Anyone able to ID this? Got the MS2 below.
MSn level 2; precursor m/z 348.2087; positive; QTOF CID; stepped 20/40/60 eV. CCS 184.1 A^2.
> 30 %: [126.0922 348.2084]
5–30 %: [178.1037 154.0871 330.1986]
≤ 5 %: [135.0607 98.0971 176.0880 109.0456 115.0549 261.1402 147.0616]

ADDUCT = [M+H]+
NEUTRAL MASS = 347.2009
PRECURSOR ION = C19H27FN3O2+
FRAGMENTS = 178.1037 C11H13FN+, 154.0871 C8H12NO2+, 126.0922 C7H12NO+
DIAGNOSTIC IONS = 109.0456 = fluorobenzyl
FORMULA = C19H26FN3O2
RDBE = 8
GROUPS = amide, lactam, tertiary amine, benzene ring, pyrrolidine, aryl fluoride
SMILES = CCC(C(=O)NC1CCN(C)C1c1ccc(F)cc1)N1CCCC1=O
NAME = N-[2-(4-fluorophenyl)-1-methylpyrrolidin-3-yl]-2-(2-oxopyrrolidin-1-yl)butanamide
